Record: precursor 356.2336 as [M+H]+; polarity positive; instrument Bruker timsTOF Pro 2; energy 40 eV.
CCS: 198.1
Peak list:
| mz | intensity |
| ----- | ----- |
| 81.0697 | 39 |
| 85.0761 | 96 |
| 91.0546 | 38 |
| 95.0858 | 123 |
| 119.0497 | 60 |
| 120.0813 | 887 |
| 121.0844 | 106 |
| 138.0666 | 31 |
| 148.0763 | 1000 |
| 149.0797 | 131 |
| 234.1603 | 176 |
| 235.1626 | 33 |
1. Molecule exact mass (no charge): 355.2260
2. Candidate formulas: C21H29N3O2 (+1.0 ppm), C13H33N5O4S (+2.8 ppm), C20H34ClNO2 (-4.2 ppm), C14H26FN9O (+5.3 ppm), C14H34N3O5P (+7.6 ppm); 30 CHNOPSFCl formulas within 10 ppm
3. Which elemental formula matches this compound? C21H29N3O2
4. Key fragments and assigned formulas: 234.1603 C13H20N3O+; 148.0763 C9H10NO+; 120.0813 C8H10N+
5. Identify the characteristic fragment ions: 91.0546 = benzyl/tropylium
6. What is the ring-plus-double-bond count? 9
7. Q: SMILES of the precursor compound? CNC(=O)c1ccc(CN2CCN(C(=O)CC3CCC4CC34)CC2)cc1
